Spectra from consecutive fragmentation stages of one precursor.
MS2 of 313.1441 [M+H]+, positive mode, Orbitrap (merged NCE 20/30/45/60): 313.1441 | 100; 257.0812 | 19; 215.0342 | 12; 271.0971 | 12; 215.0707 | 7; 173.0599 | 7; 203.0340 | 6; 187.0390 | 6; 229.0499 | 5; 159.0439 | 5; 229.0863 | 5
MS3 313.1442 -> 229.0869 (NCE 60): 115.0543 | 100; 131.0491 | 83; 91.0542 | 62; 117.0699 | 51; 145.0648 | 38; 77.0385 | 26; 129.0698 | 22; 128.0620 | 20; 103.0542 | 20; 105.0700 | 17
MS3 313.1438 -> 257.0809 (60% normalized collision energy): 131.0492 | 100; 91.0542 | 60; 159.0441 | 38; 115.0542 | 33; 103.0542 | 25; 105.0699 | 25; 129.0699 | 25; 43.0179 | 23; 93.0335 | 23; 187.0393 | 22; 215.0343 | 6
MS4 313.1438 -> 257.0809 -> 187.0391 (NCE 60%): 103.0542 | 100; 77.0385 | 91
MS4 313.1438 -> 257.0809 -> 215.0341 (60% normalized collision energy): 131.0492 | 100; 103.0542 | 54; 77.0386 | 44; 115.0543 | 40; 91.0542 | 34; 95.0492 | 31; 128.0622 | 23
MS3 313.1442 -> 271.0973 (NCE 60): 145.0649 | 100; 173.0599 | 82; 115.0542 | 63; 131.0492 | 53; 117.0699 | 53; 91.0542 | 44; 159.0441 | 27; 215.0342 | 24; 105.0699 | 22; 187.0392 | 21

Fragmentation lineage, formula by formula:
C19H21O4+ -(C5H8O)-> C14H13O3+
C19H21O4+ -(C4H8)-> C15H13O4+ -(C4H6O)-> C11H7O3+
C19H21O4+ -(C4H8)-> C15H13O4+ -(C3H6)-> C12H7O4+
C19H21O4+ -(C3H6)-> C16H15O4+
- what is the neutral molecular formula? C19H20O4
- Which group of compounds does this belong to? Pyranocoumarins
- Assigned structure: C(=C)C(C)(C)c1c2c(c(O)c3ccc(=O)oc13)C=CC(C)(C)O2
- Identify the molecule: nor-Dentatin
